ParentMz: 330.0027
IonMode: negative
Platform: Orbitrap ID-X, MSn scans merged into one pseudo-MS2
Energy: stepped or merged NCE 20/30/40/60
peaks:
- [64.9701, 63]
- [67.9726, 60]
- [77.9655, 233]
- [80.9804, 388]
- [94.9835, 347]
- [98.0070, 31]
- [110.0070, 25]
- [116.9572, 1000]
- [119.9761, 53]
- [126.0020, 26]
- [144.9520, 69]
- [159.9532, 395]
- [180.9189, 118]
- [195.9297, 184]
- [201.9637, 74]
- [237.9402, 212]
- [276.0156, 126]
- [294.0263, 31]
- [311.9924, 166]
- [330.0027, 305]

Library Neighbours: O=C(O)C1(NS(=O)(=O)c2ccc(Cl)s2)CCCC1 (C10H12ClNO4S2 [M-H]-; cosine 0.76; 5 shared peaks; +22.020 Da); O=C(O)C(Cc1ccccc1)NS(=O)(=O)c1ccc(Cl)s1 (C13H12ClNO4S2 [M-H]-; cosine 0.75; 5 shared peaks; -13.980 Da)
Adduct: [M-H]-
Formula: C13H14ClNO3S2
Precursor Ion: C13H13ClNO3S2-
Smiles: O=S(=O)(NCC(O)Cc1ccccc1)c1ccc(Cl)s1
